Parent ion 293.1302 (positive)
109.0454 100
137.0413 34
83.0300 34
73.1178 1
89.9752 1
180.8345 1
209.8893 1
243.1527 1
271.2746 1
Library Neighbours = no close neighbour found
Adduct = [M+H]+
Neutral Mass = 292.1223
Formula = C15H17FN2O3
Fragments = 137.0413 C8H6FO+, 109.0454 C7H6F+
Smiles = Cc1cc(F)ccc1C(=O)NCCCN1C(=O)CCC1=O
Instrument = Bruker timsTOF Pro 2
Collision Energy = 60 eV
Ccs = 168.0
